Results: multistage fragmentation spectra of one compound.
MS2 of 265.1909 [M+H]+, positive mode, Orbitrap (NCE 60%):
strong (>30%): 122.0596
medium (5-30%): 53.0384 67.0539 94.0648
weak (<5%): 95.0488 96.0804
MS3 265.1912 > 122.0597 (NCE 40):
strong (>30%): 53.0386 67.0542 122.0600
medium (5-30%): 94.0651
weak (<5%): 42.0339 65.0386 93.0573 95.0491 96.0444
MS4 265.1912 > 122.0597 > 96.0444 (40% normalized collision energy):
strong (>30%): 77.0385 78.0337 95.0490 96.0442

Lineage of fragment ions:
C15H25N2O2+ -(C8H17NO)-> C7H8NO+ -(C2H2)-> C5H6NO+
{"formula": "C15H24N2O2", "smiles": "Cc1ccc(C(=O)NCC2(O)CCCCCC2)n1C"}
